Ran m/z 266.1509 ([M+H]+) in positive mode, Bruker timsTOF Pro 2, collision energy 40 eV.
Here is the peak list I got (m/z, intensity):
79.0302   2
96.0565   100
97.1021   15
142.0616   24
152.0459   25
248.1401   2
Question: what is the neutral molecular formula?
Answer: C13H19N3O3
Question: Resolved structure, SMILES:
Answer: CC1CCCC(C(=O)Nc2ccn(CC(=O)O)n2)C1
